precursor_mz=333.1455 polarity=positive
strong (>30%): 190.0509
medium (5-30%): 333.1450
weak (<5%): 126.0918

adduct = [M+H]+
formula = C17H20N2O5
fragments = 190.0509 C10H8NO3+
smiles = CC1Oc2c(cccc2C(=O)N2CC(C(=O)O)CCC2C)NC1=O
instrument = Bruker timsTOF Pro 2
collision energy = 20 eV
ccs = 176.8
